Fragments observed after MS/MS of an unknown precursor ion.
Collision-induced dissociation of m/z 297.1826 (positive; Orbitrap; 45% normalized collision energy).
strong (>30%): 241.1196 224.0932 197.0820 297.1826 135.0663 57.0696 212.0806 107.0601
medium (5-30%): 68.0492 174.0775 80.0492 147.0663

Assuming [M+H]+, subtracting the adduct gives 297.1826 - 1.0073 = 296.1753 Da for the neutral.
With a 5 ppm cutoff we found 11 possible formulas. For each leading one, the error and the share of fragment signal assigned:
C18H23F3 +0.5 ppm, 42%
C13H29FN2S2 -1.0 ppm, 63%
C16H20N6 +1.3 ppm, 100%
C12H25FN2O5 +1.9 ppm, 63%
C8H24N8O2S +3.5 ppm, 69%
The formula C16H20N6 best accounts for the observed fragments, at +1.3 ppm and RDBE 10.
The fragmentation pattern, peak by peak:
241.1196 C12H13N6+, loss of butene (C4H8)
224.0932 C12H10N5+, loss of C4H11N
212.0806 C10H8N6+, loss of C6H13
135.0663 C6H7N4+, loss of C10H14N2
107.0601 C6H7N2+, loss of C10H14N4
57.0696 C4H9+, loss of C12H12N6; butyl cation
These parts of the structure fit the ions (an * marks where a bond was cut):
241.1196 *n1ncc(Nc2ncnc3[nH]ccc23)c1C1CC1
212.0806 *Cn1ncc(Nc2ncnc3[nH]ccc23)c1*
135.0663 *Nc1ncnc2[nH]ccc12
107.0601 *c1cnn(*)c1C1CC1
With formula C16H20N6, the structure that explains the spectrum is CC(C)Cn1ncc(Nc2ncnc3[nH]ccc23)c1C1CC1.
